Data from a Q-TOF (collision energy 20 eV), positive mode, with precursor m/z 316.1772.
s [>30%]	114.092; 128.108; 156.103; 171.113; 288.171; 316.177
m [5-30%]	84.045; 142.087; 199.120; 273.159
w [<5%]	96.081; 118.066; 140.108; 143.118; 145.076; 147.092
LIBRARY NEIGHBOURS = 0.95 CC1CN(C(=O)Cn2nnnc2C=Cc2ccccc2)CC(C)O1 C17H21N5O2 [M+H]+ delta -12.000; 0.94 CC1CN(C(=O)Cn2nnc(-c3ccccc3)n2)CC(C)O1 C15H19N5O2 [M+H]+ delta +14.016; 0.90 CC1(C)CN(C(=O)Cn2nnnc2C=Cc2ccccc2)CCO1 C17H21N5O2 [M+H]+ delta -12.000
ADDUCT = [M+H]+
FORMULA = C16H21N5O2
SMILES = Cc1ccc(-c2nnn(CC(=O)N3CC(C)OC(C)C3)n2)cc1
NAME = 1-(2,6-dimethylmorpholin-4-yl)-2-[5-(4-methylphenyl)-2H-1,2,3,4-tetrazol-2-yl]ethan-1-one
